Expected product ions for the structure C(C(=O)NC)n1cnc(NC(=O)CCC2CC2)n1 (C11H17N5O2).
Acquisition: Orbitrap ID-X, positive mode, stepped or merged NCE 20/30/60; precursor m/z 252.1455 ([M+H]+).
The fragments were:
- 43.029=6
- 44.049=15 "C2H6N+"
- 55.018=5 "C3H3O+"
- 57.045=8
- 69.070=7 "C5H9+"
- 70.040=25 "C2H4N3+"
- 72.044=15 "C3H6NO+"
- 85.051=29 "C2H5N4+"
- 86.071=9
- 97.051=64 "C3H5N4+"
- 121.076=6
- 125.046=6 "C4H5N4O+"
- 156.088=79 "C5H10N5O+"
- 163.098=9 "C8H11N4+"
- 181.109=10 "C8H13N4O+"
- 182.067=9 "C6H8N5O2+"
- 184.083=5 "C6H10N5O2+"
- 193.109=6 "C9H13N4O+"
- 234.135=45 "C11H16N5O+"
- 252.146=100 "C11H18N5O2+"
